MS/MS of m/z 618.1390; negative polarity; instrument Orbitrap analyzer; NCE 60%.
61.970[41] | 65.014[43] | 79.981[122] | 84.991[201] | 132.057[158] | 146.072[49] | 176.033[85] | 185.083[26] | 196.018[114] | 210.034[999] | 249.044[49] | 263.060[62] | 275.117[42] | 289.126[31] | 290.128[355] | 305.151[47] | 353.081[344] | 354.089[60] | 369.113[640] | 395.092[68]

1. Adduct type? [M+HCOO]-
2. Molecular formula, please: C25H22F3N7O4S
3. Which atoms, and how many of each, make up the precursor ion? C26H23F3N7O6S-
4. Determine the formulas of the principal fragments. 132.057 C7H6N3-; 84.991 CF3O-; 79.981 H2NO2S-
5. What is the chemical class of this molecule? Amines
6. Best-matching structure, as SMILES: CN(c1ccc(NC(=O)Nc2ccc(OC(F)(F)F)cc2)cc1)c1ccnc(Nc2cccc(S(N)(=O)=O)c2)n1
